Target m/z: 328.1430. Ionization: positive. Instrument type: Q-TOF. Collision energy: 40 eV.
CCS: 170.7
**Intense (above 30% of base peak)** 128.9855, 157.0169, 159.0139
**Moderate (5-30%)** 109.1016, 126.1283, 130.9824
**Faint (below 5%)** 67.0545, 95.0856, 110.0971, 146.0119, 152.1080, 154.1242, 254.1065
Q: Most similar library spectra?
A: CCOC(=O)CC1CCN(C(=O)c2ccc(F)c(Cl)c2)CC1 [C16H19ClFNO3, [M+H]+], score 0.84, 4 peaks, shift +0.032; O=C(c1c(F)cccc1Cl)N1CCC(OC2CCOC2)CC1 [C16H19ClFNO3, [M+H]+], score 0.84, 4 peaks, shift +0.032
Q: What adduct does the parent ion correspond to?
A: [M+H]+
Q: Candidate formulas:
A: C16H17F4N3 (-0.4 ppm), C15H22ClN3O3 (+2.3 ppm), C8H18F5N5O3 (+8.4 ppm), C19H22NO2P (-9.5 ppm); 43 CHNOPSFCl formulas within 10 ppm
Q: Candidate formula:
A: C15H22ClN3O3
Q: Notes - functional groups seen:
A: carboxylic acid; amide; piperidine; pyrazole; aryl chloride
Q: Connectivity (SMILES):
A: C1C(C(C)(C)C(=O)O)CCCN1C(=O)c1c(Cl)cnn1CC
